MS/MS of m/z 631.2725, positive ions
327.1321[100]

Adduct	[2M+Na]+
Neutral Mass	304.1423
Formula	C16H20N2O4
Precursor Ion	C32H40N4NaO8+
Instrument	Bruker timsTOF Pro 2
Collision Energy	20/40/60 eV combined
Ccs	232.4
